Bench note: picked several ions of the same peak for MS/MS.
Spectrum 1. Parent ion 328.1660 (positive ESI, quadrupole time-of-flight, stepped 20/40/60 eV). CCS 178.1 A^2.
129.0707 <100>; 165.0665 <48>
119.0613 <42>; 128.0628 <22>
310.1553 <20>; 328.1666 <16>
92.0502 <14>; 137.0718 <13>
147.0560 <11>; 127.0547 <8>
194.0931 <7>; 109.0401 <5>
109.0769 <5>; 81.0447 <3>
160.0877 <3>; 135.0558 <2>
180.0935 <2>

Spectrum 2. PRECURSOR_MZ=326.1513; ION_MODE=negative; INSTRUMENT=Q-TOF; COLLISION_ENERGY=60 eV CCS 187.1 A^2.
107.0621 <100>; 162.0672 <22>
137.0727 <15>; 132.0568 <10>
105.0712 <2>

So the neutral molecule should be 327.1587 from 328.1660 as [M+H]+, 327.1586 from 326.1513 as [M-H]-.
- Elemental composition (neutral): C18H21N3O3
- Which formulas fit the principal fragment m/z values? from the [M+H]+ precursor, 310.1553 C18H20N3O2+; 165.0665 C8H9N2O2+; 129.0707 C10H9+; 128.0628 C10H8+; 119.0613 C7H7N2+
- Top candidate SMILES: O=C(NCC1(O)Cc2ccccc2C1)c1c[nH]nc1C1CCOC1
